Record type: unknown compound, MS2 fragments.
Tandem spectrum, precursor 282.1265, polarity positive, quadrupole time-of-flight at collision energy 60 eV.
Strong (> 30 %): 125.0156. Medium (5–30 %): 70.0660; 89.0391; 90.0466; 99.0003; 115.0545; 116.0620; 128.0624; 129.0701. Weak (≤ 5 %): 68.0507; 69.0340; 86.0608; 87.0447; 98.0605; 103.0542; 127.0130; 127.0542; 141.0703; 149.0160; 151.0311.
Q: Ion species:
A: [M+H]+
Q: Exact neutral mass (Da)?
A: 281.1183
Q: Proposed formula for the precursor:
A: C15H21ClNO2+
Q: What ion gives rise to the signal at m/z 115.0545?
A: C9H7+
Q: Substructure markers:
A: 125.0156 = chlorobenzyl, 70.0660 = pyrrolinium (proline/pyrrolidine immonium)
Q: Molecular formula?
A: C15H20ClNO2
Q: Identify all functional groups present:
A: carboxylic acid, tertiary amine, benzene ring, pyrrolidine, aryl chloride
Q: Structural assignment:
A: c1ccc(CC2CCCN2CCCC(=O)O)c(Cl)c1
